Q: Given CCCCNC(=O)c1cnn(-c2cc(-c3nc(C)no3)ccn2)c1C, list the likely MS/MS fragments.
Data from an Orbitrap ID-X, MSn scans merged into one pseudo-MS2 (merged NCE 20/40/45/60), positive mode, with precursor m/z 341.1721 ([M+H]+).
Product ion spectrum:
341.172  100 [C17H21N6O2+] | 268.083  59 [C13H10N5O2+] | 257.140  17 [C14H17N4O+] | 83.024  16 [C3H3N2O+] | 158.071  13 [C9H8N3+] | 131.024  12 [C7H3N2O+] | 178.061  11 | 103.029  10 | 186.066  9 [C10H8N3O+] | 76.018  8 [C5H2N+] | 184.051  7 [C10H6N3O+] | 156.055  7 [C9H6N3+] | 129.045  5 | 131.060  5 | 285.135  5 | 157.063  4 [C9H7N3+]
